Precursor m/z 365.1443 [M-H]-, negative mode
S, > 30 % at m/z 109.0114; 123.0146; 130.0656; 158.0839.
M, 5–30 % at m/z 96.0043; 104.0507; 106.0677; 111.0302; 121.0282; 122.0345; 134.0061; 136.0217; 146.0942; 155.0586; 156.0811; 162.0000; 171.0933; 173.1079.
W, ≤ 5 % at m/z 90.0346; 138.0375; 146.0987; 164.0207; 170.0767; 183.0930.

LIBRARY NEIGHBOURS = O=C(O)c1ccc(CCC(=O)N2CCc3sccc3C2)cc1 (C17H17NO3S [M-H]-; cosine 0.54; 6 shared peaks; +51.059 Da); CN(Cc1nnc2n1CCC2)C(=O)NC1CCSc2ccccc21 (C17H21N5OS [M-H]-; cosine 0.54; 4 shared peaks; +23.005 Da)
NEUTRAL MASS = 366.1514
FORMULA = C20H22N4OS
PRECURSOR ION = C20H21N4OS-
FRAGMENTS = 136.0217 C7H6NS-, 123.0146 C6H5NS-, 109.0114 C6H5S-
SMILES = Cc1ccc(C)c(-n2ncc(NC(=O)N3CCc4sccc4C3)c2C)c1
INSTRUMENT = Bruker timsTOF Pro 2
COLLISION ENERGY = 60 eV
CCS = 200.9
